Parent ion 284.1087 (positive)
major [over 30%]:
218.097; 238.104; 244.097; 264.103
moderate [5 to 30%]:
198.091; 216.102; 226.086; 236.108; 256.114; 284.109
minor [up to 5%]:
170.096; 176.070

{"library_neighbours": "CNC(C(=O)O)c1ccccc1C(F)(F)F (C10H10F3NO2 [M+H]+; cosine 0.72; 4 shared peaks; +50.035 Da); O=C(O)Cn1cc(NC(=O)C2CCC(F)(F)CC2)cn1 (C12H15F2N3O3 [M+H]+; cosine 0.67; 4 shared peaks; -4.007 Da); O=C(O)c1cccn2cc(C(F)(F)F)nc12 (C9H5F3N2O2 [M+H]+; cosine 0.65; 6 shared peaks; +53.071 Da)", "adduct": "[M+H]+", "neutral_mass": "283.1020", "formula": "C14H15F2NO3", "neutral_losses": "FH (hydrogen fluoride) to 264.103, CO (carbon monoxide) to 256.114, CH2O2 (formic acid (or H2O + CO)) to 238.104", "smiles": "c1ccc(NC(=O)C2(C(C)(F)F)CC2)cc1CC(=O)O", "instrument": "Orbitrap ID-X", "collision_energy": "NCE 20%"}
